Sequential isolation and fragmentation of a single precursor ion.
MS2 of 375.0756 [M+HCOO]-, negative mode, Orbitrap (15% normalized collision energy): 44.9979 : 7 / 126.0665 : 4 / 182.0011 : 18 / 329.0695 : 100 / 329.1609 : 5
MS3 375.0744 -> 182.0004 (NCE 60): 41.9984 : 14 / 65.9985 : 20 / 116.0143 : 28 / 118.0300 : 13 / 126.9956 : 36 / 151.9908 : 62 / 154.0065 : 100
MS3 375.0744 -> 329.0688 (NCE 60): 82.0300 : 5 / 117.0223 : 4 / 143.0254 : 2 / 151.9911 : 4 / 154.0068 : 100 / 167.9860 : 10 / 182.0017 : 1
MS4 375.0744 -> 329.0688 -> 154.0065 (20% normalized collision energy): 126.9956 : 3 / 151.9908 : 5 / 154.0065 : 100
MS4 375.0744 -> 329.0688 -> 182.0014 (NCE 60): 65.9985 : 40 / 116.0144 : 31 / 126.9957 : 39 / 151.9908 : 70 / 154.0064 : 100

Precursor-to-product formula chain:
C18H16ClN2O5- -(C10H11NO3)-> C8H5ClNO2-
C18H16ClN2O5- -(CH2O2)-> C17H14ClN2O3- -(C10H9NO2)-> C7H5ClNO-
C18H16ClN2O5- -(CH2O2)-> C17H14ClN2O3- -(C9H9NO)-> C8H5ClNO2-
1. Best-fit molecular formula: C17H15ClN2O3
2. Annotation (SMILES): CC(NC(=O)Cn1c(=O)oc2ccc(Cl)cc21)c1ccccc1
